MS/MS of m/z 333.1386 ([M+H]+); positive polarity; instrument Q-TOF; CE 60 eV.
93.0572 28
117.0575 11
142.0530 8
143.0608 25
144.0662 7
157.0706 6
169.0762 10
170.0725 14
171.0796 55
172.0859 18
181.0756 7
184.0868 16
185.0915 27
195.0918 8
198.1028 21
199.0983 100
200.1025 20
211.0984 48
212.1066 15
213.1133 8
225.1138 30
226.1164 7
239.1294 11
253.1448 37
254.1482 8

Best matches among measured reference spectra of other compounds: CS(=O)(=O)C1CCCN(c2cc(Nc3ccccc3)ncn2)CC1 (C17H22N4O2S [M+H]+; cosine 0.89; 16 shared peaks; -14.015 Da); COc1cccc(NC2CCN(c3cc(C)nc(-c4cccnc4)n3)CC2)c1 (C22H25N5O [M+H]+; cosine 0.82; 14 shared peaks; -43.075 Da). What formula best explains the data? C16H20N4O2S. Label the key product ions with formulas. 253.1448 C15H17N4+; 225.1138 C13H13N4+; 211.0984 C12H11N4+; 199.0983 C11H11N4+; 93.0572 C6H7N+. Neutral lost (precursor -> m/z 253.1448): CH4O2S. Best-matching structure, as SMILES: CS(=O)(=O)CC1CCN(c2cc(Nc3ccccc3)ncn2)C1.
